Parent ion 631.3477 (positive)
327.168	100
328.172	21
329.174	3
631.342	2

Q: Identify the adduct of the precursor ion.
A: [2M+H]+
Q: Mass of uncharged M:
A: 315.1695
Q: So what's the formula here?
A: C16H21N5O2
Q: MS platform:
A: Bruker timsTOF Pro 2
Q: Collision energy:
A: 20 eV
Q: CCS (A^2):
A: 258.6
